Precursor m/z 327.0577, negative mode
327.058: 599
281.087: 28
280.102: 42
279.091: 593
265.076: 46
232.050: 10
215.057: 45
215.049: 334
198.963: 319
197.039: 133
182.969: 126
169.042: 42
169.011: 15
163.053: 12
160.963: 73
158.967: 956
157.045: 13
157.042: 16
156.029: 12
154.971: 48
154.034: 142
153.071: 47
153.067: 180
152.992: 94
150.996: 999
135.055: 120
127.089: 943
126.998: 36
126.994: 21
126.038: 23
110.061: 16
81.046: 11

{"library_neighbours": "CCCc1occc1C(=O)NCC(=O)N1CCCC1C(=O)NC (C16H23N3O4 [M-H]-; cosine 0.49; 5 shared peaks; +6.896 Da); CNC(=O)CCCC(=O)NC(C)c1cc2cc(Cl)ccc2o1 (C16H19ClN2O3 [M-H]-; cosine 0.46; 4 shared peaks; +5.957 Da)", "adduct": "[M-H]-", "formula": "C14H17ClN2O3S", "smiles": "NC(=O)C1CCCN(C(=O)CS(=O)c2cccc(Cl)c2)C1", "instrument": "Bruker timsTOF Pro 2", "collision_energy": "stepped 20/40/60 eV", "ccs": "171.9"}
